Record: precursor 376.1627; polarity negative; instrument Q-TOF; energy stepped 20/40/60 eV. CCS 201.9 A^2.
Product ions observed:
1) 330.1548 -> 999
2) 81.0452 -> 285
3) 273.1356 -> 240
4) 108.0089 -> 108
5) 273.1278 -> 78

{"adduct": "[M+HCOO]-", "precursor_ion": "C17H22N5O5-", "neutral_losses": "CH2O2 (formic acid from the adduct) to 330.1548", "formula": "C16H21N5O3", "rdbe": "9", "smiles": "Cc1nccn1C1CCCN(C(=O)Cn2ccc(=O)n(C)c2=O)C1"}
